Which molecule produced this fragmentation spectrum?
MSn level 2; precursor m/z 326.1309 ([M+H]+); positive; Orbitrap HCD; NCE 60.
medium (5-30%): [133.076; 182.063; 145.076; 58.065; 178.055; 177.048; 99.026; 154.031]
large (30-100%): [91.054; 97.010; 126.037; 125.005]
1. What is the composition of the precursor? C18H20N3OS+
2. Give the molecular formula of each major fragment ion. 182.063 C9H12NOS+, 154.031 C7H8NOS+, 145.076 C9H9N2+, 126.037 C6H8NS+, 125.005 C6H5OS+, 99.026 C5H7S+, 97.010 C5H5S+, 58.065 C3H8N+
3. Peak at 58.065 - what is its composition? C3H8N+
4. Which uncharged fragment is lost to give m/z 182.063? C9H8N2
5. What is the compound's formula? C18H19N3OS
6. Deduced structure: c1(-c2nccn2CCCNC(=O)Cc2cccs2)ccccc1
